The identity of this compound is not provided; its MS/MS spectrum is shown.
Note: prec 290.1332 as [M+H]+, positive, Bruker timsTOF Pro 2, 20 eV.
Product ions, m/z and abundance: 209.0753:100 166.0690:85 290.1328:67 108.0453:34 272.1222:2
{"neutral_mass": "289.1249", "fragments": "209.0753 C10H13N2OS+, 166.0690 C9H12NS+, 108.0453 C6H6NO+", "formula": "C15H19N3OS", "groups": "amide; thiazole", "smiles": "Cn1cccc1C(=O)NCCc1nc2c(s1)CCCC2", "name": "1-methyl-N-[2-(4,5,6,7-tetrahydro-1,3-benzothiazol-2-yl)ethyl]-1H-pyrrole-2-carboxamide"}
